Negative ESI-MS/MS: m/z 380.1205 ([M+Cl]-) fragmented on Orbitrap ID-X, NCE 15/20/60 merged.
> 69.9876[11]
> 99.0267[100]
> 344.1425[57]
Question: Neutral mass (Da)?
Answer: 345.1511
Question: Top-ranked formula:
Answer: C18H23N3O2S
Question: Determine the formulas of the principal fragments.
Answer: 344.1425 C18H22N3O2S-
Question: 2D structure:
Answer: c1cccc(C2(CNC(=O)c3snnc3CCC)CCOCC2)c1
